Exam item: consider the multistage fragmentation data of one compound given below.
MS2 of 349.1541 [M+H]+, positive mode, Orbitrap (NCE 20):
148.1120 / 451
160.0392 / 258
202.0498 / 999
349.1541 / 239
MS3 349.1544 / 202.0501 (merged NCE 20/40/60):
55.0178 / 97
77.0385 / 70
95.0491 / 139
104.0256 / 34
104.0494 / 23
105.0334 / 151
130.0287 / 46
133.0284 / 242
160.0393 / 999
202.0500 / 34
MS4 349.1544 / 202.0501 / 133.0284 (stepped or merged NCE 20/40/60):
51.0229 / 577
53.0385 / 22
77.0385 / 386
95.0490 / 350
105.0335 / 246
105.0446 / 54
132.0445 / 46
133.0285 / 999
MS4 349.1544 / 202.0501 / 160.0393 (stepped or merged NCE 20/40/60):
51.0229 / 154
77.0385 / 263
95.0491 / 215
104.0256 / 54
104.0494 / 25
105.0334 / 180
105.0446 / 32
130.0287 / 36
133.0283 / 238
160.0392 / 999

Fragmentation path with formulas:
C21H21N2O3+, minus C10H13N gives C11H8NO3+, minus C3H3NO gives C8H5O2+
C21H21N2O3+, minus C10H13N gives C11H8NO3+, minus C2H2O gives C9H6NO2+
formula	C21H20N2O3
smiles	CC1CN(C(=O)CCN2C(=O)c3ccccc3C2=O)Cc2ccccc21
